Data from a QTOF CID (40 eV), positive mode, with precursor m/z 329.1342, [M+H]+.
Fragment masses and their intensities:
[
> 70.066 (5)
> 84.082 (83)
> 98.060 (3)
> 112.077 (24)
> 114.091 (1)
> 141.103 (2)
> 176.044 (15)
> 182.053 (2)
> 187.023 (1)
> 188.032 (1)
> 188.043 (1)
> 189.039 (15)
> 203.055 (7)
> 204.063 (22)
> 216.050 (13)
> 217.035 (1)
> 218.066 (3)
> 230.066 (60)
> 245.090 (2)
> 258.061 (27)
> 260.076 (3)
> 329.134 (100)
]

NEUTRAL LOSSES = C4H9N (pyrrolidine) to 258.061
FORMULA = C13H15F3N6O
SMILES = CN(CC(=O)N1CCCC1)c1cc(C(F)(F)F)nc2ncnn12
